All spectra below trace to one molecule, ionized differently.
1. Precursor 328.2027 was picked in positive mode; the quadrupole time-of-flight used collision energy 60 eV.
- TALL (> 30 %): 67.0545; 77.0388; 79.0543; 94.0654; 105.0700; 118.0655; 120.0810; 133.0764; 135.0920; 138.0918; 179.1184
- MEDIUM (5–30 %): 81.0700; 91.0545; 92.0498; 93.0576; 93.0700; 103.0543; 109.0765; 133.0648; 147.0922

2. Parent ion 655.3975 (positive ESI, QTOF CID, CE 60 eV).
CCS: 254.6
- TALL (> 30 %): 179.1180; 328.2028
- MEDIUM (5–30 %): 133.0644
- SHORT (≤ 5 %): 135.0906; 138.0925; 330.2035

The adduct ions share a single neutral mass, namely 327.1954 from 328.2027 as [M+H]+; 327.1951 from 655.3975 as [2M+H]+.
{"formula": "C19H25N3O2", "fragments": "from the [2M+H]+ precursor, 328.2028 C19H26N3O2+, 179.1180 C10H15N2O+, 138.0925 C8H12NO+, 133.0644 C9H9O+", "smiles": "Cc1cccc(C)c1C(=O)NC1CCc2c(nc(C)n2CCO)C1", "name": "N-[1-(2-hydroxyethyl)-2-methyl-4,5,6,7-tetrahydro-1H-1,3-benzodiazol-5-yl]-2,6-dimethylbenzamide"}
